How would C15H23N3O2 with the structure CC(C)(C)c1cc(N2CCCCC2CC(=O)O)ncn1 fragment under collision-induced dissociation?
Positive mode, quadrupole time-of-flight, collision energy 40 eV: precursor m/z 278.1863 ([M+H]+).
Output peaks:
(136.100, 10)
(137.097, 7)
(152.119, 10)
(164.121, 13)
(165.126, 12)
(177.128, 6)
(178.134, 8)
(190.134, 12)
(191.142, 8)
(204.150, 29)
(218.166, 17)
(219.173, 13)
(248.140, 10)
(262.156, 21)
(263.163, 33)
(278.187, 100)
Collision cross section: 166.8
